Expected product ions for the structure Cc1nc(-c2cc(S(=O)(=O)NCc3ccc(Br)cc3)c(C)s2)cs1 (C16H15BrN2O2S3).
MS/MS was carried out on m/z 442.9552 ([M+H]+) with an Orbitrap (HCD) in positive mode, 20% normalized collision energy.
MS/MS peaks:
mz,intensity,formula
168.9647,20,C7H6Br+
195.0172,3,C9H9NS2+
235.0213,2,
257.9710,3,C9H8NO2S3+
442.9549,100,C16H16BrN2O2S3+
